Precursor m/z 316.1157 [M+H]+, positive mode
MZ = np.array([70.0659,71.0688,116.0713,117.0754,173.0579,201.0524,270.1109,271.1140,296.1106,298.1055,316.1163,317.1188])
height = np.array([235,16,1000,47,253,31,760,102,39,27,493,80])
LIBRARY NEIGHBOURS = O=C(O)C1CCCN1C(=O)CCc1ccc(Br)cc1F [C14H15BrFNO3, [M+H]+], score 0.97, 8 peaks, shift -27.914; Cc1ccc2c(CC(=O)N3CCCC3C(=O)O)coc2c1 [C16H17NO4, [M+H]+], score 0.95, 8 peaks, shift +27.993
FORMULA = C15H16F3NO3
FRAGMENTS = 270.1109 C14H15F3NO+, 173.0579 C9H8F3+, 116.0713 C5H10NO2+
GROUPS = carboxylic acid; amide; benzene ring; pyrrolidine; trifluoromethyl
NAME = (2R)-1-{3-[4-(trifluoromethyl)phenyl]propanoyl}pyrrolidine-2-carboxylic acid
SMILES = O=C(O)C1CCCN1C(=O)CCc1ccc(C(F)(F)F)cc1
INSTRUMENT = Bruker timsTOF Pro 2
COLLISION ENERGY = 20 eV
CCS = 165.9
